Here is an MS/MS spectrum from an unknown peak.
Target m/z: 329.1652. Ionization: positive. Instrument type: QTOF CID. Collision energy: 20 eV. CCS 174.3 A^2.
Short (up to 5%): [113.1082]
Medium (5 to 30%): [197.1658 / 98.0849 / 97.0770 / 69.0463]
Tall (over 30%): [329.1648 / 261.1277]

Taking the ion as [M+H]+, the neutral mass is 329.1652 - 1.0073 = 328.1579 Da.
Mass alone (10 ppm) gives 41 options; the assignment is C14H24N4O3S, error +3.1 ppm, RDBE 5.
Explained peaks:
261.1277 C11H21N2O3S+, loss of C3H4N2
98.0849 C5H10N2+, loss of C9H15N2O3S
97.0770 C5H9N2+, loss of C9H16N2O3S
69.0463 C3H5N2+, loss of C11H20N2O3S
Match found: C14H24N4O3S / CN1CCN(S(=O)(=O)CCC2CCCO2)CC1c1ncc[nH]1
Stereochemistry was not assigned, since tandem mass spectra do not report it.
